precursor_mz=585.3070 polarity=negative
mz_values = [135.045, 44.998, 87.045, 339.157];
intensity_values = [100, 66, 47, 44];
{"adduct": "[M+HCOO]-", "neutral_mass": "540.3087", "formula": "C32H44O7", "fragments": "135.045 C8H7O2-, 87.045 C4H7O2-, 44.998 CHO2-", "smiles": "C(OC(=O)C(C)C)C(=O)C12OC(C3CCCCC3)OC1CC1C3CCC4=CC(=O)C=CC4(C)C3C(O)CC12C", "name": "Ciclesonide", "instrument": "Orbitrap ID-X", "collision_energy": "60% (normalized)"}
